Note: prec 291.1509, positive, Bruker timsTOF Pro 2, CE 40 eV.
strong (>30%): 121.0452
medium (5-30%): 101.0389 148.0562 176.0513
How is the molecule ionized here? [M+H]+. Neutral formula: C16H19FN2O2. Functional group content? tertiary amine, benzene ring, morpholine, aryl fluoride. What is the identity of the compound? 4-{[2-(4-fluorophenyl)-1,3-oxazol-4-yl]methyl}-3,3-dimethylmorpholine. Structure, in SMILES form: CC1(C)COCCN1Cc1coc(-c2ccc(F)cc2)n1.
